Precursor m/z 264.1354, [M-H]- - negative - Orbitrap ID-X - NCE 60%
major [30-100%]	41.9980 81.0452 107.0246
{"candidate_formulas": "C13H19N3O3 (+0.1 ppm), C11H21F2N3S (+0.9 ppm), C8H20ClN7O (+3.4 ppm), C7H20N7O2P (+4.0 ppm), C10H20FN3O4 (-4.2 ppm)", "formula": "C13H19N3O3", "name": "4-(2-ethyloxane-4-amido)-1H-pyrrole-2-carboxamide", "smiles": "CCC1CC(C(=O)Nc2c[nH]c(C(N)=O)c2)CCO1"}
